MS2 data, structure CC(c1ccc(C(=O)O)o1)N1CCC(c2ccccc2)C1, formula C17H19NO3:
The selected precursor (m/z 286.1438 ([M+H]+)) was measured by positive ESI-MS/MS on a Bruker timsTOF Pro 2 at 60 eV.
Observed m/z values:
ABUNDANT | 93.0342 [C6H5O+]
LESS ABUNDANT | 91.0550 [C7H7+]	95.0499 [C6H7O+]	139.0397 [C7H7O3+]
LOW ABUNDANCE | 116.0628 [C9H8+]	128.0628 [C10H8+]
